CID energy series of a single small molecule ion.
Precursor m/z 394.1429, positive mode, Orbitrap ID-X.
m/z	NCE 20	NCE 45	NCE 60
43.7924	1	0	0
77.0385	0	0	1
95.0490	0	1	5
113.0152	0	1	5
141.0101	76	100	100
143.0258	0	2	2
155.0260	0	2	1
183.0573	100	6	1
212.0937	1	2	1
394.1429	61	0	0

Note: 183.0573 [C10H12ClO+] is the top peak at low CE, replaced by 141.0101 [C7H6ClO+] once the energy is high.
Adduct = [M+H]+
Fragments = 183.0573 C10H12ClO+; 141.0101 C7H6ClO+
Formula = C21H20ClN5O
Smiles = C(Nc1cc(-c2ccccc2)nc2ncnn12)c1ccc(Cl)cc1OC(C)C
